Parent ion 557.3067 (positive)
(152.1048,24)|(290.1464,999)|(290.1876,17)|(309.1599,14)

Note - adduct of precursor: [2M+Na]+. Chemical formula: C13H21N3O3. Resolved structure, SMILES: COCC1CCCCN1C(=O)NCc1cnc(C)o1. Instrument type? Bruker timsTOF Pro 2. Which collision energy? stepped 20/40/60 eV. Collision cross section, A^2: 223.4.
